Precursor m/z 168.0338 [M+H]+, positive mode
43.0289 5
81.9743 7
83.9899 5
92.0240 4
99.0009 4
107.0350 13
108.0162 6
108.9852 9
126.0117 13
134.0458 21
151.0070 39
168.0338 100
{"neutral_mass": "167.0266", "formula": "C5H5N5S", "fragments": "151.0070 C5H3N4S+, 134.0458 C5H4N5+", "rdbe": "6", "np_class": "Alkaloids > Pseudoalkaloids", "smiles": "Nc1nc(S)c2[nH]cnc2n1", "name": "6-Thioguanine", "instrument": "Orbitrap ID-X", "collision_energy": "merged NCE 20/30/45/60"}
